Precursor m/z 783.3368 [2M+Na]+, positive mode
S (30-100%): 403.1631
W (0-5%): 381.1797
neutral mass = 380.1736
formula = C22H24N2O4
fragments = 403.1631 C22H24N2NaO4+
instrument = Bruker timsTOF Pro 2
collision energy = 40 eV
ccs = 271.6
